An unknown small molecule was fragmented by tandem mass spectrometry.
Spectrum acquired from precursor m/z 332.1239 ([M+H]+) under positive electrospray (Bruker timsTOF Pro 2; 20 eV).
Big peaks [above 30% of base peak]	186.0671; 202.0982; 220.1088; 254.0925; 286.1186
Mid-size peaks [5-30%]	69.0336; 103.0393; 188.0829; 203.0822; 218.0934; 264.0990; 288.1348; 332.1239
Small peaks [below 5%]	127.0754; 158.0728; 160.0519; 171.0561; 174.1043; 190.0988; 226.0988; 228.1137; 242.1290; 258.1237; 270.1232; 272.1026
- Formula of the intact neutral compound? C16H17N3O5
- What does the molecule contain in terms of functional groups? carboxylic acid; amide; methoxy; benzene ring
- Structural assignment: COC(C)(C(=O)O)C(=O)Nc1cccc(-c2noc(C3CC3)n2)c1
